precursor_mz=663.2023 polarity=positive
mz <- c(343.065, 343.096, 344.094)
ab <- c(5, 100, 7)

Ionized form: [2M+Na]+. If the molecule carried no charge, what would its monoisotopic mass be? 320.1073. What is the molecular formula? C18H13FN4O. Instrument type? Bruker timsTOF Pro 2. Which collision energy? 40 eV. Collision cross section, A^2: 254.5.
